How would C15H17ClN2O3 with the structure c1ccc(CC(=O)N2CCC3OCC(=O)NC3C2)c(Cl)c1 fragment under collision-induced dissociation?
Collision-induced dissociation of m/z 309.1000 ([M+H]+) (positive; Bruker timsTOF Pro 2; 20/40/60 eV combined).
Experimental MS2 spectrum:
+++, above 30% of base peak	309.100 [C15H18ClN2O3+] 157.097 [C7H13N2O2+] 125.016 [C7H6Cl+]
++, 5-30%	89.039 [C7H5+] 82.066 [C5H8N+]
+, below 5%	128.072 [C6H10NO2+] 100.076 [C5H10NO+] 99.000 80.050 [C5H6N+] 70.066 [C4H8N+]
Collision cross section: 169.0
